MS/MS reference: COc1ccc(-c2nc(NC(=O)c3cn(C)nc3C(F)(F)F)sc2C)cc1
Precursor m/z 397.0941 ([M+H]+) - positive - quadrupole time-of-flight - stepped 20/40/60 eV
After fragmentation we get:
strong (>30%): 177.028 397.095
medium (5-30%): 146.073 189.025 299.094 357.081
weak (<5%): 101.020 103.055 131.050 134.036 154.042 377.088
